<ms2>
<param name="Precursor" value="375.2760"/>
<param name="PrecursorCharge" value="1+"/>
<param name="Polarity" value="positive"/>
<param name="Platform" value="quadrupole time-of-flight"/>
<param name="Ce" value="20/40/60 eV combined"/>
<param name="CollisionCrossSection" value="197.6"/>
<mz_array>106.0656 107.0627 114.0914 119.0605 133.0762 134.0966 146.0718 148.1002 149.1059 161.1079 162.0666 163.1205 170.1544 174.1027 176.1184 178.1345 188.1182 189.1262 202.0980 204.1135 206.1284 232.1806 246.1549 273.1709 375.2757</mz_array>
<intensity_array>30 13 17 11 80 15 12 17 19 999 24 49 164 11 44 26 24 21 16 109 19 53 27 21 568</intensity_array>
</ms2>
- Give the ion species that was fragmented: [M+H]+
- Monoisotopic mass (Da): 374.2682
- Assign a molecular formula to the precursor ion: C21H35N4O2+
- Label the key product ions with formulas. 204.1135 C11H14N3O+; 170.1544 C10H20NO+; 161.1079 C10H13N2+
- m/z 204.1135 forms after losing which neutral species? C10H21NO
- Formula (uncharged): C21H34N4O2
- Total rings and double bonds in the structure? 7
- Putative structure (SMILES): CC1CN(C(C(=O)NCc2ccc(N3CCCC3)nc2)C(C)C)CC(C)O1
